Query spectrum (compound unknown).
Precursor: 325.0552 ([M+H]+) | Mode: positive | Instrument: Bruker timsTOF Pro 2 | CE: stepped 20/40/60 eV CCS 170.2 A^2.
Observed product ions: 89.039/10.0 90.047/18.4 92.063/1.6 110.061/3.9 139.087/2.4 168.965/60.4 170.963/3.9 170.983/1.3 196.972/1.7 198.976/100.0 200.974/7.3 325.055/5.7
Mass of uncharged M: 324.0473. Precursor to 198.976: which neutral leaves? C6H10N2O. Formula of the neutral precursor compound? C14H17BrN2O2. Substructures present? methoxy; urea; benzene ring; aryl bromide. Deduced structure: COc1cc(Br)ccc1CNC(=O)N1CC2(CC2)C1. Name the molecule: N-[(4-bromo-2-methoxyphenyl)methyl]-5-azaspiro[2.3]hexane-5-carboxamide.
